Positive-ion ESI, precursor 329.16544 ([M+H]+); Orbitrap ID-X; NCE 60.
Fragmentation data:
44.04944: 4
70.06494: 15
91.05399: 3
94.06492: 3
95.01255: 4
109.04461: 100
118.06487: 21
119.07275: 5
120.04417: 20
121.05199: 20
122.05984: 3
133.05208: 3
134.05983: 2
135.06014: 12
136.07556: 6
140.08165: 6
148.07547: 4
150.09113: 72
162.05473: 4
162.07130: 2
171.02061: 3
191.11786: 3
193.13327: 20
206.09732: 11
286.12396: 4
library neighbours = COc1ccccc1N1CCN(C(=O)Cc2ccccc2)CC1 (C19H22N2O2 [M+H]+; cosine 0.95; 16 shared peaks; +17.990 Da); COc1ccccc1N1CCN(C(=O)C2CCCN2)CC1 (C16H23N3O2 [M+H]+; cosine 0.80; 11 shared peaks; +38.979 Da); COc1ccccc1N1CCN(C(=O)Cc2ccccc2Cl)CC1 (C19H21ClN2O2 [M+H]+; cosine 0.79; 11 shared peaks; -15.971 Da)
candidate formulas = C16H25ClF4 (+0.2 ppm), C14H22ClFN6 (+1.0 ppm), C19H21FN2O2 (-1.7 ppm), C14H24N4O3S (+3.8 ppm), C12H26F2N4S2 (+4.5 ppm); 22 CHNOPSFCl formulas within 5 ppm
formula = C19H21FN2O2
smiles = COc1ccccc1N1CCN(C(=O)Cc2cccc(F)c2)CC1
